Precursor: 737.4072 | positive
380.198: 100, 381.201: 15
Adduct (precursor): [2M+Na]+
Composition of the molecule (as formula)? C17H31N3O3S
MS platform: Bruker timsTOF Pro 2
Collision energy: 20/40/60 eV combined
CCS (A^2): 265.2
